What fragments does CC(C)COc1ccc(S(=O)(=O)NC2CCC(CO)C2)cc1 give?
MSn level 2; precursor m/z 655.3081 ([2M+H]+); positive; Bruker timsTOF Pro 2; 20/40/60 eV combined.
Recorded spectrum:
[328.1581,999] C16H26NO4S+
[230.0801,75]
[213.0591,732] C10H13O3S+
[156.9964,306] C6H5O3S+
[93.0329,98] C6H5O+
